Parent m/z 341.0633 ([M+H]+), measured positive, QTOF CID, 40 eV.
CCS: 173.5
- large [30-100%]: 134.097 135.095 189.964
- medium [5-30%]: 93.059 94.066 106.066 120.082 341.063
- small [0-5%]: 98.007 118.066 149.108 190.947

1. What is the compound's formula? C14H16N2O4S2
2. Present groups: carboxylic acid; sulfonamide; pyridine; thiophene
3. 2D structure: Cc1ccc(C(C)(C)NS(=O)(=O)c2csc(C(=O)O)c2)cn1
